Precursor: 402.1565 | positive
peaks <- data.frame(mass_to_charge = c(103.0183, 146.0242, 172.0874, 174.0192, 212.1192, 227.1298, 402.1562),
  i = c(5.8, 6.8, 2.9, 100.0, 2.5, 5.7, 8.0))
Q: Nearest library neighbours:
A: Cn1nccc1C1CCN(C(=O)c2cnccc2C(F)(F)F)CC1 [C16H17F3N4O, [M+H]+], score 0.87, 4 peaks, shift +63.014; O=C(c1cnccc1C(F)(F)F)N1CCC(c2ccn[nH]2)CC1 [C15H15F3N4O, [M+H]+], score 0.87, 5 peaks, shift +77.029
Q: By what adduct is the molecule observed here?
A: [M+H]+
Q: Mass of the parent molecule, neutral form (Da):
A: 401.1488
Q: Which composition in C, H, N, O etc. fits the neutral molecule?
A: C22H19N5O3
Q: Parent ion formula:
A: C22H20N5O3+
Q: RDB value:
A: 16
Q: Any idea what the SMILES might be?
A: O=C1NC(=O)c2cc(C(=O)N3CCC(c4nc(-c5ccccc5)n[nH]4)CC3)ccc21
Q: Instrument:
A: Bruker timsTOF Pro 2
Q: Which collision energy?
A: 40 eV
Q: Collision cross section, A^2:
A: 196.0
